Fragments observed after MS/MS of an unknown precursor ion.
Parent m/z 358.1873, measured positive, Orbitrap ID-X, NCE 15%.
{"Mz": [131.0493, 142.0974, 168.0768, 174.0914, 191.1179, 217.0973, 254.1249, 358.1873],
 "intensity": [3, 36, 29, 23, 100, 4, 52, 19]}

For [M+H]+ the neutral molecule weighs 358.1873 - 1.0073 = 357.1800.
For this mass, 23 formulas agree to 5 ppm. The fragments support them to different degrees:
C18H23N5O3 -0.2 ppm, 100%
C13H24ClN9O +2.2 ppm, 100%
C12H24N9O2P +2.7 ppm, 100%
C15H24FN5O4 -3.4 ppm, 98%
Fragment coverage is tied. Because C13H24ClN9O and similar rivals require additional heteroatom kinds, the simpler C18H23N5O3 is chosen (-0.2 ppm; RDBE 10).
Explaining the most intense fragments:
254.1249 C10H16N5O3+, loss of C8H8
217.0973 C12H13N2O2+, loss of C6H11N3O
191.1179 C11H15N2O+, loss of C7H9N3O2
174.0914 C11H12NO+, loss of C7H12N4O2
168.0768 C7H10N3O2+, loss of C11H14N2O
142.0974 C6H12N3O+, loss of C12H12N2O2
Q: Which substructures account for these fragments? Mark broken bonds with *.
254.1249 *C(=O)NCCN(*)C(=O)Nc1ccn(CCOC)n1
217.0973 *C(=O)N1CCNC(=O)CC1c1ccccc1
191.1179 *N1CCNC(=O)CC1c1ccccc1
174.0914 *CCNC(=O)CC(*)c1ccccc1
The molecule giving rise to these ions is COCCn1ccc(NC(=O)N2CCNC(=O)CC2c2ccccc2)n1 (C18H23N5O3).
